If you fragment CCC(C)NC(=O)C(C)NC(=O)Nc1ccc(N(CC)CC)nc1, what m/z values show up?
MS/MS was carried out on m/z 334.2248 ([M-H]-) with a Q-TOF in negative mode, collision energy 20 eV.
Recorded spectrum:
143.118 93 C7H15N2O-
164.119 131 C9H14N3-
169.098 999 C8H13N2O2-
